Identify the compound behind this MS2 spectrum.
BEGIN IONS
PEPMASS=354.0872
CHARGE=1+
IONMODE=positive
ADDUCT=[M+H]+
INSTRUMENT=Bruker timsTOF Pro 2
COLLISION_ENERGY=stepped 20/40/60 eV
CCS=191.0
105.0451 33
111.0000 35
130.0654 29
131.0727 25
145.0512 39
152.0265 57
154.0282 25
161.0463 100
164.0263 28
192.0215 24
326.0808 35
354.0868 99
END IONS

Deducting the [M+H]+ adduct from the precursor gives 354.0872 - 1.0073 = 353.0799 Da.
Accurate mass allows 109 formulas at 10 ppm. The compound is C16H12ClN7O (+2.1 ppm, 14 rings plus double bonds).
The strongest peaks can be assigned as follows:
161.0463 C7H5N4O+, loss of C9H8ClN3
145.0512 C7H5N4+, loss of C9H8ClN3O
111.0000 C6H4Cl+, loss of C10H9N7O
Everything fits Cc1c(C(=O)Nc2ccc3[nH]nnc3c2)nnn1-c1ccccc1Cl, a C16H12ClN7O molecule.
